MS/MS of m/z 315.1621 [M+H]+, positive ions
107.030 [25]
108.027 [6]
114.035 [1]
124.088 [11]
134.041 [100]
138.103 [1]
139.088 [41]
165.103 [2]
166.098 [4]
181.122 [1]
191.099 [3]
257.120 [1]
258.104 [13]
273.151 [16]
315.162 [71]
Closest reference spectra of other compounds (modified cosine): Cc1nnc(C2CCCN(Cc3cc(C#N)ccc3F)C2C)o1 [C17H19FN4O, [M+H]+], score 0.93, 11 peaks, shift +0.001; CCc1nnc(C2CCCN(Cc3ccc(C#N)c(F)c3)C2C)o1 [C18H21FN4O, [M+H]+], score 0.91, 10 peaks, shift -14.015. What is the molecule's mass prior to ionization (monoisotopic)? 314.1543. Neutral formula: C17H19FN4O. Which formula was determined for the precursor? C17H20FN4O+. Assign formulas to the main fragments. 139.088 C7H11N2O+, 134.041 C8H5FN+, 107.030 C7H4F+. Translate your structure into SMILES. Cc1nnc(C2CCCN(Cc3ccc(F)c(C#N)c3)C2C)o1. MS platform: Bruker timsTOF Pro 2. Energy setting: stepped 20/40/60 eV. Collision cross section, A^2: 180.7.
